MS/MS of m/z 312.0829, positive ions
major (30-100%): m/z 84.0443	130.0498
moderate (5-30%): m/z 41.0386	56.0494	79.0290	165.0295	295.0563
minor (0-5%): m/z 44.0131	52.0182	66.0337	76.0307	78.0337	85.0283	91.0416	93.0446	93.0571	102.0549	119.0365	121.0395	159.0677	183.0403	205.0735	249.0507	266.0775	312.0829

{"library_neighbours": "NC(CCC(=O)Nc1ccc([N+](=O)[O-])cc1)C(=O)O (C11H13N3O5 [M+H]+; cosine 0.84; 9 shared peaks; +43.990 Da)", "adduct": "[M+H]+", "formula": "C12H13N3O7", "fragments": "295.0563 C12H11N2O7+, 165.0295 C7H5N2O3+, 130.0498 C5H8NO3+, 84.0443 C4H6NO+, 56.0494 C3H6N+", "smiles": "NC(CCC(=O)Nc1ccc([N+](=O)[O-])c(C(=O)O)c1)C(=O)O", "instrument": "Orbitrap ID-X, MSn scans merged into one pseudo-MS2", "collision_energy": "merged NCE 20/30/40/60"}
